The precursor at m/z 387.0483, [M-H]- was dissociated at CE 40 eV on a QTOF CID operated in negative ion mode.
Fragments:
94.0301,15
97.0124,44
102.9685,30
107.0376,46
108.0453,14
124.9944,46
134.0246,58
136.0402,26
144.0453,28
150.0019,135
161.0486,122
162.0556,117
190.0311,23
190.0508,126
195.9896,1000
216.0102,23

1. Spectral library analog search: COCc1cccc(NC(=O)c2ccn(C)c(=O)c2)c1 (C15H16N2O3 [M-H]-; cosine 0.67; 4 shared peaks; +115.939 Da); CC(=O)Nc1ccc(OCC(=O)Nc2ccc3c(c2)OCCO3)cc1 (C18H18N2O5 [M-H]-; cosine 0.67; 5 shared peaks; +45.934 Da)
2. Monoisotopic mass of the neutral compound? 388.0551
3. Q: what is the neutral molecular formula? C18H16N2O4S2
4. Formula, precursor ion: C18H15N2O4S2-
5. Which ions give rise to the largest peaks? 195.9896 C8H6NOS2-; 190.0508 C10H8NO3-; 162.0556 C9H8NO2-; 150.0019 C7H4NOS-; 134.0246 C7H4NO2-; 107.0376 C6H5NO-
6. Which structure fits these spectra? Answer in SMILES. O=C(CCSCc1csc(-c2ccco2)n1)Nc1ccc2c(c1)OCO2
